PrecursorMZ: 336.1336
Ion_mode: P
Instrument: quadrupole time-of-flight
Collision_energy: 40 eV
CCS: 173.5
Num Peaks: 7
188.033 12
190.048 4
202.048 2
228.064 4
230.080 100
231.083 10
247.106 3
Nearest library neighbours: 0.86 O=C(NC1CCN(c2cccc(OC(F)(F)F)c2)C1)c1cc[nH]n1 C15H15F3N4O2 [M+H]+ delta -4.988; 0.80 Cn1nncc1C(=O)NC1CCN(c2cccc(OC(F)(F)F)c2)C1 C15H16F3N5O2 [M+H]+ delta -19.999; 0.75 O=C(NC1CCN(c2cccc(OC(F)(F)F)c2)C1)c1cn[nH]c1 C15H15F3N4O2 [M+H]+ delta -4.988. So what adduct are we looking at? [M+H]+. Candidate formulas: C15H21F3NO2P (+0.4 ppm), C11H18F5N3O3 (-1.5 ppm), C14H17F4N3O2 (+1.9 ppm), C18H22ClNO3 (-7.5 ppm); 59 CHNOPSFCl formulas within 10 ppm. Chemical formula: C14H17F4N3O2. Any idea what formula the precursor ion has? C14H18F4N3O2+. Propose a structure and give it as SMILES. O=C(NCCF)NC1CCN(c2cccc(OC(F)(F)F)c2)C1. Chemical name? 3-(2-fluoroethyl)-1-{1-[3-(trifluoromethoxy)phenyl]pyrrolidin-3-yl}urea.
